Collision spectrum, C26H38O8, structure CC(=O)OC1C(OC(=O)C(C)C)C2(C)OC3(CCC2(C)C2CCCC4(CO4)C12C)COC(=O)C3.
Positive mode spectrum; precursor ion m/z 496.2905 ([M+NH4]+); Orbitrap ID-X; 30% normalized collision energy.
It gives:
|mass/charge|Relative %|
|---:|---:|
|331.1903|100.0|
|313.1800|38.7|
|303.1957|15.5|
|295.1695|10.7|
|285.1853|14.9|
|271.1695|9.8|
|267.1744|7.1|
|253.1586|7.8|
|225.1638|7.2|
|215.1433|13.3|
|149.0961|8.1|
|135.1169|8.3|
